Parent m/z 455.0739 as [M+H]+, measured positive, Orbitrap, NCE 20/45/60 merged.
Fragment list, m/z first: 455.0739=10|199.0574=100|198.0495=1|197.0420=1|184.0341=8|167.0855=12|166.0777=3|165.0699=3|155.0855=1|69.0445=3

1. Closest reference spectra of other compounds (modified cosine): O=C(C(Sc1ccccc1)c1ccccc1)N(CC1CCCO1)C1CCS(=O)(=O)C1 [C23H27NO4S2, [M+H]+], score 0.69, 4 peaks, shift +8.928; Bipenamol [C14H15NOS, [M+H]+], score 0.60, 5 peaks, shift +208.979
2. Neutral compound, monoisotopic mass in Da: 454.0673
3. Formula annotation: C24H20Cl2N2OS
4. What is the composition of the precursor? C24H21Cl2N2OS+
5. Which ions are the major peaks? 199.0574 C13H11S+, 184.0341 C12H8S+, 69.0445 C3H5N2+
6. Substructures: benzene ring; imidazole; aryl chloride
7. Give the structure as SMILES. Clc1ccc(C(Cn2ccnc2)OCc2ccc(Sc3ccccc3)cc2)c(Cl)c1
8. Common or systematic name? Fenticonazole
